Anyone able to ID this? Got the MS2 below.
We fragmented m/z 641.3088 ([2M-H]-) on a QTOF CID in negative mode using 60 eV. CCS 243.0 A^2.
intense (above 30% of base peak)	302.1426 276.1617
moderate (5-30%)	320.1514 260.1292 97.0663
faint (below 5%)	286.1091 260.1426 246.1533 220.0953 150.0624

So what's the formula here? C17H23NO5. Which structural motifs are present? carboxylic acid; amide; benzene ring. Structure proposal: CC(C)(CC(=O)O)CC(=O)NCc1ccc2c(c1)OCCCO2.
